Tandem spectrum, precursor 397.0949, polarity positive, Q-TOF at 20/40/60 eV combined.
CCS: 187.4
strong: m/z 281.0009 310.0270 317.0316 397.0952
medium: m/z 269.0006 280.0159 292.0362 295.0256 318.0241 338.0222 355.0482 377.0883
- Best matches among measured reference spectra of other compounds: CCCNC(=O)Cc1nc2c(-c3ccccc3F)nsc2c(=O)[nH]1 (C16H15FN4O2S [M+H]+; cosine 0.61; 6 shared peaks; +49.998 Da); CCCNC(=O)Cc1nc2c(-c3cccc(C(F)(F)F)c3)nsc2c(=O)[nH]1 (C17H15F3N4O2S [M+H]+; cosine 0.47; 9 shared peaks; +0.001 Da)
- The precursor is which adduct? [M+H]+
- Anyone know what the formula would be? C17H15F3N4O2S
- Give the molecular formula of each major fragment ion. 338.0222 C14H7F3N3O2S+; 310.0270 C13H7F3N3OS+; 281.0009 C12H4F3N2OS+
- Proposed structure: CC(C)NC(=O)Cc1nc2c(-c3cccc(C(F)(F)F)c3)nsc2c(=O)[nH]1
